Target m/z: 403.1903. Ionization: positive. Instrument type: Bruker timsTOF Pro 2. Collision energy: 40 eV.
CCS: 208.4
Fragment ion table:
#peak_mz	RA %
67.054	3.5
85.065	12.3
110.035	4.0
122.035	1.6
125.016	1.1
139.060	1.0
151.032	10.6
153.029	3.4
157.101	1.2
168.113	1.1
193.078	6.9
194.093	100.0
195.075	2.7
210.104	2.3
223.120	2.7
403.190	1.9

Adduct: [M+H]+
Formula: C21H27ClN4O2
Groups: urea, benzene ring, pyrrolidine, pyrazole, aryl chloride
Smiles: c1(NC(=O)N2CCC(c3ccccc3Cl)C2(C)C)cnn(CC2CCCO2)c1
Name: 3-(2-chlorophenyl)-2,2-dimethyl-N-{1-[(oxolan-2-yl)methyl]-1H-pyrazol-4-yl}pyrrolidine-1-carboxamide
